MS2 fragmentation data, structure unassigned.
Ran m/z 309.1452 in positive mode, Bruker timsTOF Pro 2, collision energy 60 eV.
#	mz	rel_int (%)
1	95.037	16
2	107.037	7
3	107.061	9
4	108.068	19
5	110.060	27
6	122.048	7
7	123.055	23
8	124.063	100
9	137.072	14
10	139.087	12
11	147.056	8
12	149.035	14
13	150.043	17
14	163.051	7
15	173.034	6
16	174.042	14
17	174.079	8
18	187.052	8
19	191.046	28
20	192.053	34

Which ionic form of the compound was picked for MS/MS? [M+H]+. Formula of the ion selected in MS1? C15H21N2O5+. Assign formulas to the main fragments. 192.053 C9H8N2O3+; 191.046 C9H7N2O3+; 139.087 C7H11N2O+; 137.072 C7H9N2O+; 110.060 C6H8NO+; 108.068 C6H8N2+; 107.061 C6H7N2+; 95.037 C5H5NO+. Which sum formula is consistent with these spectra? C15H20N2O5. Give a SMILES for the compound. CCC(C(=O)Nc1ccc(OC)c(NC(C)=O)c1)C(=O)OC.
